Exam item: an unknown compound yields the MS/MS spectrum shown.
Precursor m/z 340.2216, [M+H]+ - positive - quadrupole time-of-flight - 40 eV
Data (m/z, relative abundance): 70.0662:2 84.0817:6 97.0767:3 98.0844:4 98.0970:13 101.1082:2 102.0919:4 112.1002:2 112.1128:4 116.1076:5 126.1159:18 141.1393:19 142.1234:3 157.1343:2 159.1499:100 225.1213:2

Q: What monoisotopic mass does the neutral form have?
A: 339.2134
Q: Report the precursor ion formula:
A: C15H29F3N3O2+
Q: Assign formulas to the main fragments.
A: 159.1499 C8H19N2O+; 141.1393 C8H17N2+; 126.1159 C7H14N2+
Q: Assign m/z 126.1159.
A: C7H14N2+
Q: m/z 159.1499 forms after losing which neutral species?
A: C7H10F3NO
Q: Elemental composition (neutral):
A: C15H28F3N3O2
Q: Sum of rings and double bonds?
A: 2
Q: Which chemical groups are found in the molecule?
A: alcohol, tertiary amine, urea, piperazine, trifluoromethyl
Q: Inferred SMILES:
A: CCC(C)C(NC(=O)N1CCN(CC(C)O)CC1C)C(F)(F)F
